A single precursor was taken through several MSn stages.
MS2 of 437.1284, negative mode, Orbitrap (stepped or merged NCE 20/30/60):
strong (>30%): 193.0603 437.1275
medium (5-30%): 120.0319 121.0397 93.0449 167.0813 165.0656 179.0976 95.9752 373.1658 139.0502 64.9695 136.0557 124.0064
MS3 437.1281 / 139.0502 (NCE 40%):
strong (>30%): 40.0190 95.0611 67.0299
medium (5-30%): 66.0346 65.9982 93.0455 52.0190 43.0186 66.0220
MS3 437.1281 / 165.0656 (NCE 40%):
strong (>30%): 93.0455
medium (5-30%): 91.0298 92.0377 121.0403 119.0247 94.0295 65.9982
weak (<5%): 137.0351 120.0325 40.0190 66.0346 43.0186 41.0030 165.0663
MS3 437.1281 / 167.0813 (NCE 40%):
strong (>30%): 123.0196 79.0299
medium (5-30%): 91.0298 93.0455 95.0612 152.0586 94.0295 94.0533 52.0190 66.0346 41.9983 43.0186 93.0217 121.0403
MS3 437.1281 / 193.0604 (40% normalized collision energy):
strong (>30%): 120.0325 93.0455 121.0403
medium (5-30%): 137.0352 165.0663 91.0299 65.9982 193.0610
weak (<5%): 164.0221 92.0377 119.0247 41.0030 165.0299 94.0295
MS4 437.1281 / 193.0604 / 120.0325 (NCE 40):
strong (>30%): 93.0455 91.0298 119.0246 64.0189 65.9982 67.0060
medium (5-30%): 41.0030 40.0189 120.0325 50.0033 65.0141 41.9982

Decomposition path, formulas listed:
C19H22FN4O5S-, minus C13H15FN2O3S gives C6H7N2O2-
C19H22FN4O5S-, minus C11H11FN2O3S gives C8H11N2O2-
C19H22FN4O5S-, minus C10H13FN2O2S gives C9H9N2O3-, minus C3H5O2 gives C6H4N2O-
{"adduct": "[M-H]-", "formula": "C19H23FN4O5S", "smiles": "CCOC(=O)C1=CN(CC(=O)N2CCN(c3ccc(F)cc3)CC2)S(=O)(=O)N=C1C"}
